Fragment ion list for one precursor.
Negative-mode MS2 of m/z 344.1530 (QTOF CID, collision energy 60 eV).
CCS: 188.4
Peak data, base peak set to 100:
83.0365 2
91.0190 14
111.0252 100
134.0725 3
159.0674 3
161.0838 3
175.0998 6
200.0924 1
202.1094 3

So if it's [M-H]-, the molecule itself is 344.1530 + 1.0073 = 345.1603 Da.
Taking C17H20FN5O2 from the 47 candidates at 10 ppm (+0.5 ppm error, RDBE 10).
What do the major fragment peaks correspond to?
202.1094 C10H12N5-, loss of C7H7FO2
161.0838 C8H9N4-, loss of C9H10FNO2
159.0674 C8H7N4-, loss of C9H12FNO2
111.0252 C6H4FO-, loss of C11H15N5O
91.0190 C6H3O-, loss of C11H16FN5O
Structure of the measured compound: 1-(3-fluorophenoxy)-3-{[5-(propan-2-yl)-[1,2,4]triazolo[1,5-a]pyrimidin-7-yl]amino}propan-2-ol, C17H20FN5O2, CC(C)c1cc(NCC(O)COc2cccc(F)c2)n2ncnc2n1.
